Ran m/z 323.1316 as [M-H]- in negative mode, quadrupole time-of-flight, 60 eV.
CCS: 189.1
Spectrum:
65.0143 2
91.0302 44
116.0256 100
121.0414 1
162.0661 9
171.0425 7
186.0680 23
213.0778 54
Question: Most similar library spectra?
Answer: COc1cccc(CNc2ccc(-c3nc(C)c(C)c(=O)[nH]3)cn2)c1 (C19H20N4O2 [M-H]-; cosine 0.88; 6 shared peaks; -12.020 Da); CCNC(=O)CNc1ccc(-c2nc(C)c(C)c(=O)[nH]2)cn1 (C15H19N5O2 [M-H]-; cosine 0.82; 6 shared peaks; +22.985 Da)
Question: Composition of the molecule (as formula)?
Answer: C18H17FN4O
Question: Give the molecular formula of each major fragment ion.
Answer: 213.0778 C11H9N4O-; 186.0680 C10H8N3O-; 171.0425 C9H5N3O-; 91.0302 C5H3N2-
Question: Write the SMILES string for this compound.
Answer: c1(CC)cc(=O)[nH]c(-c2ccc(NCc3ccc(F)cc3)nc2)n1
